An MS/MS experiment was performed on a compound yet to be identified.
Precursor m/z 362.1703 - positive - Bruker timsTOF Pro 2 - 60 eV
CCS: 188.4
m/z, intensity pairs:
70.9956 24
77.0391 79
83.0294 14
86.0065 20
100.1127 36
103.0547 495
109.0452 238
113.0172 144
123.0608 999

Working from [M+H]+: M = 362.1703 - 1.0073 = 361.1630 Da.
66 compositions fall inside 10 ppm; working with C19H24FN3OS (+1.7 ppm; RDBE 9).
Interpreting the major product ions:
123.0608 C8H8F+, loss of C11H17N3OS
113.0172 C4H5N2S+, loss of C15H20FNO
109.0452 C7H6F+, loss of C12H19N3OS; fluorobenzyl
103.0547 C8H7+, loss of C11H18FN3OS
100.1127 C6H14N+, loss of C13H11FN2OS
77.0391 C6H5+, loss of C13H20FN3OS; phenyl
Fragmentation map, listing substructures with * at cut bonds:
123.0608 *CCc1ccccc1F
113.0172 *Cc1csc(N*)n1
109.0452 *Cc1ccccc1F
103.0547 *CCc1ccccc1*
Verdict: C1CN(Cc2csc(NC(=O)CCc3ccccc3F)n2)CCC1C (formula C19H24FN3OS).
